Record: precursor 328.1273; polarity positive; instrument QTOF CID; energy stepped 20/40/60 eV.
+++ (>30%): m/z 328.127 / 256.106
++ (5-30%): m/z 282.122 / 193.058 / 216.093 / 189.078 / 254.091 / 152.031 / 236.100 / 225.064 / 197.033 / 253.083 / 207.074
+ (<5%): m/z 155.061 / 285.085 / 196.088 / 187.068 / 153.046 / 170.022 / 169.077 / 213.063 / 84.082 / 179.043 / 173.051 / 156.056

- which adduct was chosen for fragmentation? [M+H]+
- Exact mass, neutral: 327.1195
- Precursor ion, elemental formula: C15H17F3N3O2+
- Main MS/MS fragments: 282.122 C14H15F3N3+; 256.106 C12H13F3N3+; 216.093 C12H11FN3+
- Give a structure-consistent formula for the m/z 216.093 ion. C12H11FN3+
- Which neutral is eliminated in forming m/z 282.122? CH2O2
- What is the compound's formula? C15H16F3N3O2
- Ring/double-bond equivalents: 8
- Groups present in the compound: amide, alcohol, aniline nitrogen, nitrile, benzene ring, piperazine, trifluoromethyl
- Assigned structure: CC(O)C(=O)N1CCN(c2ccc(C(F)(F)F)c(C#N)c2)CC1
